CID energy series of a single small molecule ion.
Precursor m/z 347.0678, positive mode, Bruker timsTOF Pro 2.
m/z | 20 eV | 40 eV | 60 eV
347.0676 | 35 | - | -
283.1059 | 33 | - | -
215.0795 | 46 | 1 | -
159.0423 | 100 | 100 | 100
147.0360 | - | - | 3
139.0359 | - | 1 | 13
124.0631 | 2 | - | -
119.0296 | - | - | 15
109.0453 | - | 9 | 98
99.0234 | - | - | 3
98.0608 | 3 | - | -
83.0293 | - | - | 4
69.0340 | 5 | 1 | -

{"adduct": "[M+H]+", "fragments": "159.0423 C8H6F3+; 139.0359 C8H5F2+; 119.0296 C8H4F+; 109.0453 C7H6F+", "formula": "C14H13F3N2O3S", "name": "5-cyclopropyl-3-({[4-(trifluoromethyl)phenyl]methanesulfonyl}methyl)-1,2,4-oxadiazole", "smiles": "O=S(=O)(Cc1ccc(C(F)(F)F)cc1)Cc1noc(C2CC2)n1"}
